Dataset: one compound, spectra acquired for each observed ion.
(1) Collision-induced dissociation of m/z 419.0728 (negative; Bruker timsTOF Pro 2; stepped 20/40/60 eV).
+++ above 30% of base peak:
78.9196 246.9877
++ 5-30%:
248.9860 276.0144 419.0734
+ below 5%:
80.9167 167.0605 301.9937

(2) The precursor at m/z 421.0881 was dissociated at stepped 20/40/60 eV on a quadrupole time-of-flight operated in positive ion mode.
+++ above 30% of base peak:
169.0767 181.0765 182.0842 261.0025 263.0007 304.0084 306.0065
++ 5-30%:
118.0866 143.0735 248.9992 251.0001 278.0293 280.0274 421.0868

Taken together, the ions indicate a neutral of 420.0801 from 419.0728 as [M-H]-, 420.0808 from 421.0881 as [M+H]+.
Question: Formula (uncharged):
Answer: C18H21BrN4O3
Question: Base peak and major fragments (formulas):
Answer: from the [M+H]+ precursor, 304.0084 C13H11BrN3O+, 261.0025 C12H10BrN2+, 182.0842 C12H10N2+, 181.0765 C12H9N2+, 169.0767 C11H9N2+
Question: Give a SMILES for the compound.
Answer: COC(=O)CCCNC(=O)N1CCc2[nH]cnc2C1c1ccc(Br)cc1
Question: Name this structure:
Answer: methyl 4-{[4-(4-bromophenyl)-1H,4H,5H,6H,7H-imidazo[4,5-c]pyridine-5-carbonyl]amino}butanoate
